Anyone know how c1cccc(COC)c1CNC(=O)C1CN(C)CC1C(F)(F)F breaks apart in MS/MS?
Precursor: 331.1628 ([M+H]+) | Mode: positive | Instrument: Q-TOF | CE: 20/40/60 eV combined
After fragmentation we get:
(77.0388,14), (79.0545,6),
(91.0546,10), (93.0701,19),
(103.0546,7), (105.0702,52),
(109.0264,9), (112.0560,9),
(120.0810,12), (121.0650,16),
(137.0212,9), (150.0529,6),
(152.0687,80), (180.0635,22),
(299.1374,53), (331.1637,100)
CCS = 171.3
